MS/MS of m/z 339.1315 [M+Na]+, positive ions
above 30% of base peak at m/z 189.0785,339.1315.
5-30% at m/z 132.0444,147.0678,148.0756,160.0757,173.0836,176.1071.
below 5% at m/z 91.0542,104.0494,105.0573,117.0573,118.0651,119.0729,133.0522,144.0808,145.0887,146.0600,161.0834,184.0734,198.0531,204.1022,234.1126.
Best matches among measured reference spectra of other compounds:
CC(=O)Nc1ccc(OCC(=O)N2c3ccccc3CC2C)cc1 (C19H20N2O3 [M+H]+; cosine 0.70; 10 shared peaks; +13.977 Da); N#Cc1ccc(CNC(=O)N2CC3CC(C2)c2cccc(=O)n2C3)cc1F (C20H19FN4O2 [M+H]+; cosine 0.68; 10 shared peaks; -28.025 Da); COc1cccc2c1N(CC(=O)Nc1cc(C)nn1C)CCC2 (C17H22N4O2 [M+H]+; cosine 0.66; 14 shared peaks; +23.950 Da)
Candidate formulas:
C17H20N2O4 (-0.1 ppm), C12H23F3N2O2S (-3.0 ppm), C11H26Cl2N4O2 (-3.2 ppm), C10H17FN8O3 (+4.8 ppm); 21 CHNOPSFCl formulas within 5 ppm
Top-ranked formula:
C17H20N2O4
Precursor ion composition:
C17H20N2NaO4+
Key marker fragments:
91.0542 = benzyl/tropylium
Functional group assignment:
amide, methoxy, benzene ring
Predicted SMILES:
COc1cccc2c1N(C(=O)COCc1cc(C)on1)CCC2
MS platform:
Orbitrap ID-X, MSn scans merged into one pseudo-MS2
Collision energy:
stepped or merged NCE 20/40/45/60
